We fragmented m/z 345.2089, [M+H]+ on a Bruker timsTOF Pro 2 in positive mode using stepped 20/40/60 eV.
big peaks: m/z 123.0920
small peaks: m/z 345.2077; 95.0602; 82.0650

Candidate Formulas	C19H25FN4O (+1.1 ppm), C14H25F5N4 (+4.9 ppm), C16H31F3O2S (+5.6 ppm), C15H31ClF2N2O2 (-7.5 ppm); 32 CHNOPSFCl formulas within 10 ppm
Formula	C19H25FN4O
Groups	amide, tertiary amine, benzene ring, piperidine, pyrazole, aryl fluoride
Name	N-{1-[(3-ethyl-1-methyl-1H-pyrazol-4-yl)methyl]piperidin-4-yl}-2-fluorobenzamide
Smiles	CCc1nn(C)cc1CN1CCC(NC(=O)c2ccccc2F)CC1
